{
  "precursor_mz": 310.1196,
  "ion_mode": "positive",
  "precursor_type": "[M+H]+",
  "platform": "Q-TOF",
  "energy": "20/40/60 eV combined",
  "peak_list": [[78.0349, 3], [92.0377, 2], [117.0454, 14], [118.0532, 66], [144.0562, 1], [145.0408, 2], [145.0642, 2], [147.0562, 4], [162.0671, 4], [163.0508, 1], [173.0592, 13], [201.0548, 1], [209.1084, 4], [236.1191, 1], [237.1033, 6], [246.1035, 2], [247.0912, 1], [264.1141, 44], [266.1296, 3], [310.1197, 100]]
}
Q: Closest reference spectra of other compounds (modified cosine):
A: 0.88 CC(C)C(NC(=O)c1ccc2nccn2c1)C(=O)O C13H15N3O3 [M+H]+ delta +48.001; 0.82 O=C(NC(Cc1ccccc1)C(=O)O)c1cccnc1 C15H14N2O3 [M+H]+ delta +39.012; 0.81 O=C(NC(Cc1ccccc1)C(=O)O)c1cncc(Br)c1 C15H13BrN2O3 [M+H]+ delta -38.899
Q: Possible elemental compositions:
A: C10H21ClN5O2P (+0.6 ppm), C17H15N3O3 (+3.2 ppm), C14H19ClF3NO (+5.2 ppm), C14H16F5NO (-9.3 ppm); 39 CHNOPSFCl formulas within 10 ppm
Q: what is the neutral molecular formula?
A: C17H15N3O3
Q: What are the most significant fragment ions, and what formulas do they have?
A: 264.1141 C16H14N3O+, 162.0671 C8H8N3O+, 147.0562 C8H7N2O+, 118.0532 C7H6N2+, 117.0454 C7H5N2+
Q: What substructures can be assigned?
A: carboxylic acid; amide; benzene ring; pyridine; imidazole
Q: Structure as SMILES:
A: O=C(NC(Cc1ccccc1)C(=O)O)c1ccc2nccn2c1
